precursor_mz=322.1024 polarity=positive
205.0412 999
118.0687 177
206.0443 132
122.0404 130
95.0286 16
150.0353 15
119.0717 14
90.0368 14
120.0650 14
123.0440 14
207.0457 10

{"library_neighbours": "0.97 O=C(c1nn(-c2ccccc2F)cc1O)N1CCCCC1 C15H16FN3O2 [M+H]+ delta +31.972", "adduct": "[M+H]+", "neutral_mass": "321.0947", "candidate_formulas": "C7H18ClF2N7OS (+0.3 ppm), C23H12FN (-0.8 ppm), C17H20ClNOS (-0.9 ppm), C15H16FN3O2S (+1.2 ppm); 59 CHNOPSFCl formulas within 10 ppm", "formula": "C15H16FN3O2S", "precursor_ion": "C15H17FN3O2S+", "fragments": "205.0412 C10H6FN2O2+; 118.0687 C5H12NS+", "groups": "amide, thioether, benzene ring, pyrazole, aryl fluoride", "smiles": "O=C(c1nn(-c2ccccc2F)cc1O)N1CCCSCC1", "instrument": "Bruker timsTOF Pro 2", "collision_energy": "40 eV", "ccs": "171.4"}
